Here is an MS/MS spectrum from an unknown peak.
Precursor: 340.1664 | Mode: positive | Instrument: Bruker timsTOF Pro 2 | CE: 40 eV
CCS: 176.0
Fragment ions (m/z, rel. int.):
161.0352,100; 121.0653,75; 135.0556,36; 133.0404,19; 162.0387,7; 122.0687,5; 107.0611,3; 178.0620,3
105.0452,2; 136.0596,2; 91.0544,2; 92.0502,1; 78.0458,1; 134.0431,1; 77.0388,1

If [M+H]+ is correct, the neutral compound is 340.1664 - 1.0073 = 339.1591 Da.
Candidates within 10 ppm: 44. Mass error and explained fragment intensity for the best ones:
C16H22FN3O4 -0.9 ppm, 93%
C19H21N3O3 +2.5 ppm, 93%
C13H22N7O2P +5.5 ppm, 94%
C12H18FN9O2 +7.0 ppm, 94%
C16H25N3O3S -7.5 ppm, 93%
Tie-break: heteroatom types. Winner C19H21N3O3 (+2.5 ppm, RDBE 11); runner-up C13H22N7O2P needs more element kinds.
Main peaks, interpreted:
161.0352 C8H5N2O2+, loss of C11H17NO
135.0556 C7H7N2O+, loss of C12H15NO2
133.0404 C7H5N2O+, loss of C12H17NO2
121.0653 C8H9O+, loss of C11H13N3O2; methoxybenzyl
107.0611 C6H7N2+, loss of C13H15NO3
Fragments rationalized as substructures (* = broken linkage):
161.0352 *C(=O)c1ccc2[nH]c(=O)[nH]c2c1
135.0556 *c1ccc2[nH]c(=O)[nH]c2c1
133.0404 *c1ccc2[nH]c(=O)[nH]c2c1
121.0653 *Cc1ccc(OC)cc1
The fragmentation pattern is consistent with COc1ccc(CCC(C)NC(=O)c2ccc3[nH]c(=O)[nH]c3c2)cc1, formula C19H21N3O3.
